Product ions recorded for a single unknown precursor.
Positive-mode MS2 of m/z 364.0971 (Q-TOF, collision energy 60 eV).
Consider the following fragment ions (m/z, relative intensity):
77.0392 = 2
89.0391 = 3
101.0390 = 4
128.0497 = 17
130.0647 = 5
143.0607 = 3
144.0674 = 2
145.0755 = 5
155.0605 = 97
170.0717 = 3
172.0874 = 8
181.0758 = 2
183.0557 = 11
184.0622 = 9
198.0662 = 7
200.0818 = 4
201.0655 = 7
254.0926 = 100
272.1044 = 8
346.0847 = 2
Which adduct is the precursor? [M+H]+. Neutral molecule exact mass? 363.0889. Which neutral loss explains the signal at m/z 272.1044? C2H4O2S. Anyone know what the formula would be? C16H17N3O5S. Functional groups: carboxylic acid, amide, benzene ring, pyrazole. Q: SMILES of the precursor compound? O=C(O)c1ccn(-c2cccc(CNC(=O)C3CCS(=O)(=O)C3)c2)n1.
